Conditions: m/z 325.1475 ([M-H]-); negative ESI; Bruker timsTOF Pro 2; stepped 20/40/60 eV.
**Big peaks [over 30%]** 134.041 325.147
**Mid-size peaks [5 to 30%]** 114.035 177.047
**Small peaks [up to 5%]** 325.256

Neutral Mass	326.1543
Formula	C18H19FN4O
Fragments	177.047 C9H6FN2O-; 134.041 C8H5FN-; 114.035 C8H4N-
Groups	amide, benzene ring, indole, pyrazole, aryl fluoride
Smiles	CCn1ncc2c1CCCC2NC(=O)c1cc2cc(F)ccc2[nH]1
Name	N-(1-ethyl-4,5,6,7-tetrahydro-1H-indazol-4-yl)-5-fluoro-1H-indole-2-carboxamide
